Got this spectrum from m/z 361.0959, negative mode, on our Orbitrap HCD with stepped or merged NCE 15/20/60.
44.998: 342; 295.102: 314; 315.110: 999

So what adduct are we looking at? [M+Cl]-
Candidate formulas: C10H19F5N2O4 (0.0 ppm), C18H18N2O4 (-0.5 ppm), C14H22F3O3P (+1.9 ppm), C12H27N2O2PS2 (+4.1 ppm); 28 CHNOPSFCl formulas within 5 ppm
Which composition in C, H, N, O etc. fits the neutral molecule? C18H18N2O4
Ring/double-bond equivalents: 11
Functional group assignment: amide, alcohol, benzene ring, furan
What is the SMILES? CC(O)(CNC(=O)c1cc(-c2ccccc2)on1)Cc1ccco1
